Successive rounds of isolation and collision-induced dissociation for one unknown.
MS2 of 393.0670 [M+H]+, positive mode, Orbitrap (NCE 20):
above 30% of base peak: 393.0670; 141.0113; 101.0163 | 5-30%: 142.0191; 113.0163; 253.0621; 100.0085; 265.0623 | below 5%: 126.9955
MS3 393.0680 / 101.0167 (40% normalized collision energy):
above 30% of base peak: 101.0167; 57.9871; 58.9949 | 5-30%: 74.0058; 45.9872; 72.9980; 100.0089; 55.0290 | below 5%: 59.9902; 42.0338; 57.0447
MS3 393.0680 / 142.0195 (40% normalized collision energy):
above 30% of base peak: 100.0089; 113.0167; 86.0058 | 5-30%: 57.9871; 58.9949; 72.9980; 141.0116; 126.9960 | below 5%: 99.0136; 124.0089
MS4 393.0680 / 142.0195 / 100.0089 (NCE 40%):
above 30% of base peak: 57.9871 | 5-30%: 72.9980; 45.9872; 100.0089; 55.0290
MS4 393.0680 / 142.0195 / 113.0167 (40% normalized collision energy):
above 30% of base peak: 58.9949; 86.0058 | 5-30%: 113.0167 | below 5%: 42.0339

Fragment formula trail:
C18H18ClN2O4S+, minus C15H13ClO4 gives C3H5N2S+
C18H18ClN2O4S+, minus C13H12ClO3 gives C5H6N2OS+, minus C2H2O gives C3H4N2S+
C18H18ClN2O4S+, minus C13H12ClO3 gives C5H6N2OS+, minus CHO gives C4H5N2S+
1. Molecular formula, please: C18H17ClN2O4S
2. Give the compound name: 2-[(4-butyl-6-chloro-2-oxo-2H-chromen-7-yl)oxy]-N-(1,3-thiazol-2-yl)acetamide
3. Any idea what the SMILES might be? CCCCc1cc(=O)oc2cc(OCC(=O)Nc3nccs3)c(Cl)cc12
